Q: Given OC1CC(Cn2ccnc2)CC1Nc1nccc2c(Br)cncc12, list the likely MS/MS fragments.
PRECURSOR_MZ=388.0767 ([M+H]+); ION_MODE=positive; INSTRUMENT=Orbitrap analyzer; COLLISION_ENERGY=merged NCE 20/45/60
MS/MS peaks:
223.9820 (999); 320.0394 (877); 388.0764 (779); 79.0542 (557); 302.0289 (384); 69.0447 (367); 97.0647 (273); 235.9820 (245)
